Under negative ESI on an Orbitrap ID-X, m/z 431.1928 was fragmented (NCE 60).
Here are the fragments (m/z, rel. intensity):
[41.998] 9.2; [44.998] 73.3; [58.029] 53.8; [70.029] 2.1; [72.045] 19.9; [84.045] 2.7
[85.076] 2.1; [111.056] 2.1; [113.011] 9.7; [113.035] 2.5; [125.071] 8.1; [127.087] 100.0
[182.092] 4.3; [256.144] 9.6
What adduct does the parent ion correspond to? [M+HCOO]-
Calculate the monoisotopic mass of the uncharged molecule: 386.1954
Formula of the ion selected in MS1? C21H27N4O6-
For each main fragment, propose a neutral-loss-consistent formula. 127.087 C6H11N2O-, 58.029 C2H4NO-, 44.998 CHO2-
m/z 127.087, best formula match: C6H11N2O-
If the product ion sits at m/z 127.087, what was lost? C15H16N2O5
Are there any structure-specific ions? 41.998 = cyanate
Chemical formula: C20H26N4O4
rdbe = 10
Functional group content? ester, amide, methoxy, urea, benzene ring, indole, piperazine
Enter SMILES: C(=O)(OC)C(C)NC(=O)N1CCN(C(=O)CCc2c[nH]c3ccccc23)CC1
Q: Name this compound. (S)-methyl 2-(4-(3-(1H-indol-3-yl)propanoyl)piperazine-1-carboxamido)propanoate
